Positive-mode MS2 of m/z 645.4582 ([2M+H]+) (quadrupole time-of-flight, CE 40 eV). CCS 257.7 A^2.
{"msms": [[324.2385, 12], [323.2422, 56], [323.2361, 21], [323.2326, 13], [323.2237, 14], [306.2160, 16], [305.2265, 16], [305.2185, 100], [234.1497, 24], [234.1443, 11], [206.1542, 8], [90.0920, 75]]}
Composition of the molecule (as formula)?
C18H30N2O3
Fragment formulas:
323.2326 C18H31N2O3+, 234.1497 C14H20NO2+, 90.0920 C4H12NO+
Groups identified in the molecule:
amide, alcohol
SMILES:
C(=O)(NC(C)C(=O)NC(C)(C)CO)C12CC3CC(CC(C3)C1)C2
